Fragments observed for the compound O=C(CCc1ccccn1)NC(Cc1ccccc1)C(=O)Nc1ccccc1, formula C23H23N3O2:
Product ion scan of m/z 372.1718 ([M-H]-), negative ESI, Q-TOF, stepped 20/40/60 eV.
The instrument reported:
92.051 24
103.055 4
132.046 4
147.057 11
149.072 12
222.093 100
239.119 29
279.115 9
372.172 56
